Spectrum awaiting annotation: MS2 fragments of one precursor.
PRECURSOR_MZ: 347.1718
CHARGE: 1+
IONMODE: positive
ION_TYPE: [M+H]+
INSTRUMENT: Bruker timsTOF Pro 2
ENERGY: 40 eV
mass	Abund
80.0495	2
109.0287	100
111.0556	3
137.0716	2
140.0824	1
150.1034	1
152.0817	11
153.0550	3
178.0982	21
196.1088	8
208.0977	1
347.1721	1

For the [M+H]+ case the neutral comes to 347.1718 - 1.0073 = 346.1645 Da.
Within 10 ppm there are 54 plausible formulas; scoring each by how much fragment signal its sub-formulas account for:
C10H22N10O2S -0.8 ppm, 100%
C17H22N4O4 +1.2 ppm, 100%
C14H23FN4O5 -2.1 ppm, 100%
Candidate C17H22N4O4 preferred (+1.2 ppm, RDBE 9); candidates such as C10H22N10O2S achieve the same coverage only with more heteroatom kinds.
Assigned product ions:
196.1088 C9H14N3O2+, loss of C8H9NO2
178.0982 C9H12N3O+, loss of C8H11NO3
153.0550 C8H9O3+, loss of C9H14N4O
152.0817 C7H10N3O+, loss of C10H13NO3
111.0556 C5H7N2O+, loss of C12H16N2O3
109.0287 C6H5O2+, loss of C11H18N4O2
Fragment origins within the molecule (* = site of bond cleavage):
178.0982 *CC(*)CN(C)c1nccn(C)c1=O
152.0817 *CN(C)c1nccn(C)c1=O
111.0556 *c1nccn(C)c1=O
109.0287 *C(=O)c1ccoc1C
Match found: C17H22N4O4 / Cc1occc1C(=O)N1CCOC(CN(C)c2nccn(C)c2=O)C1
The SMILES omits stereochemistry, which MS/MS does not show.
